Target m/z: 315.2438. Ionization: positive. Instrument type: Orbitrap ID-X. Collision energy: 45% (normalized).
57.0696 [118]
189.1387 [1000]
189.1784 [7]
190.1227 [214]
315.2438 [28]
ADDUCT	[M+H]+
CANDIDATE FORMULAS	C20H30N2O (+2.3 ppm), C18H35O2P (-3.0 ppm), C10H28F2N8O (+3.5 ppm), C19H35ClO (-3.6 ppm); 5 CHNOPSFCl formulas within 5 ppm
FORMULA	C20H30N2O
GROUPS	amide, pyridine
SMILES	CCCC(CCC)C(=O)Nc1c2c(nc3c1CCC3)CCCC2
NAME	N-{1H,2H,3H,5H,6H,7H,8H-CYCLOPENTA[B]QUINOLIN-9-YL}-2-PROPYLPENTANAMIDE
